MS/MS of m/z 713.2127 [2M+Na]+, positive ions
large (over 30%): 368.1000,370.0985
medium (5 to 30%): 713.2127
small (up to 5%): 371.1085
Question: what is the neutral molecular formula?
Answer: C15H16ClN7O
Question: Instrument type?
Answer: Bruker timsTOF Pro 2
Question: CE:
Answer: 20 eV
Question: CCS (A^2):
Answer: 270.4
